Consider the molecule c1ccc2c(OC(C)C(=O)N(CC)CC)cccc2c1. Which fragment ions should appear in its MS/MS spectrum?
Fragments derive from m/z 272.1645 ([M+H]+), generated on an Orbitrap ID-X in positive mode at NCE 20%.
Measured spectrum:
Big peaks [30-100%]: 129.1146 [C7H15NO+]; 171.0804 [C12H11O+]; 199.0752 [C13H11O2+]; 74.0963 [C4H12N+]; 72.0806 [C4H10N+] | Mid-size peaks [5-30%]: 272.1645 [C17H22NO2+]; 128.1068 [C7H14NO+]; 58.0651 [C3H8N+]
